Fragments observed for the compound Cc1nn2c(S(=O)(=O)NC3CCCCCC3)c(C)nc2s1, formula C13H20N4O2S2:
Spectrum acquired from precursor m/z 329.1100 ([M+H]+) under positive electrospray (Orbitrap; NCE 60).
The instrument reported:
233.016 | 100; 69.044 | 64; 128.027 | 50; 111.001 | 33; 42.034 | 25; 83.990 | 19; 153.035 | 18; 59.990 | 10; 63.985 | 7; 191.989 | 6; 152.027 | 6; 154.043 | 4; 55.054 | 4; 70.982 | 3; 112.008 | 3.
